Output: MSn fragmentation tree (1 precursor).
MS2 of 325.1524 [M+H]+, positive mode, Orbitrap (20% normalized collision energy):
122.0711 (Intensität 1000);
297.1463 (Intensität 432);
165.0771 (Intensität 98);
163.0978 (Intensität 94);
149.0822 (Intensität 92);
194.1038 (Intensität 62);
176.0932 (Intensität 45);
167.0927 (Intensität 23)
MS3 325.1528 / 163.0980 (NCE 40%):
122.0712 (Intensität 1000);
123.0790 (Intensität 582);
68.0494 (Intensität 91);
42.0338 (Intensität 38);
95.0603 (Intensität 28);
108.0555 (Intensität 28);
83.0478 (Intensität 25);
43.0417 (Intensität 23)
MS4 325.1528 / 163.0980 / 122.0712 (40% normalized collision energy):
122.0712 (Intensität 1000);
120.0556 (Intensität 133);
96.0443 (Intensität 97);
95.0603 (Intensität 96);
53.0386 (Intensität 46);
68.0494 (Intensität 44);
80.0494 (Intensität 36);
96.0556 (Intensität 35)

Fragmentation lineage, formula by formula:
C15H17N8O+, minus C7H6N4O gives C8H11N4+, minus C2H3N gives C6H8N3+
Based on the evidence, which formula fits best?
C15H16N8O
SMILES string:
O=C(Cn1nnc(-c2ccccc2)n1)NC1CCc2ncnn2C1
